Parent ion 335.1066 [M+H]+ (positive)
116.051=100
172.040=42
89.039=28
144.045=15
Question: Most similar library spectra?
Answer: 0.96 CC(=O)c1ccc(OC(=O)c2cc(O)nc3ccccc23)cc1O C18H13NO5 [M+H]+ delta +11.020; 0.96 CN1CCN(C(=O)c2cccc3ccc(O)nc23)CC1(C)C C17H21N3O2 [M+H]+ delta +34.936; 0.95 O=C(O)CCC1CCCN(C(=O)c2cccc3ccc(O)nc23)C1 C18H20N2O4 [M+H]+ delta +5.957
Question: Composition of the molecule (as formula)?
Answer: C16H18N2O4S
Question: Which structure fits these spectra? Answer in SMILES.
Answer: CC1CN(C(=O)c2cccc3ccc(O)nc23)CCS(=O)(=O)C1
Question: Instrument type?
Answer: Bruker timsTOF Pro 2
Question: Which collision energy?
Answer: 60 eV
Question: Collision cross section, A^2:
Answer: 168.1
